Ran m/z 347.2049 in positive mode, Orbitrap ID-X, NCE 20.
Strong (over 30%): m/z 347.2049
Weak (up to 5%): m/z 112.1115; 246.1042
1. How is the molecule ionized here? [M+H]+
2. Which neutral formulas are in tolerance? C18H31FO3S (-0.5 ppm), C16H25F3N4O (-1.2 ppm), C15H29F3O5 (+2.6 ppm), C11H23FN10O2 (-3.8 ppm); 15 CHNOPSFCl formulas within 5 ppm
3. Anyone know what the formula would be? C16H25F3N4O
4. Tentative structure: N1(C)CCCC(CNC(=O)Cc2c(C)nn(CC(F)(F)F)c2C)C1
